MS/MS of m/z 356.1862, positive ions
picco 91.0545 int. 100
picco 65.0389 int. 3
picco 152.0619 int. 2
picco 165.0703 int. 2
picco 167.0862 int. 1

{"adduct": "[M+H]+", "neutral_mass": "355.1784", "formula": "C21H25NO4", "diagnostic_ions": "91.0545 = benzyl/tropylium", "groups": "amide, methoxy, benzene ring", "smiles": "COc1cc(CNC(=O)C2CCOCC2)ccc1OCc1ccccc1", "instrument": "Bruker timsTOF Pro 2", "collision_energy": "60 eV", "ccs": "196.4"}
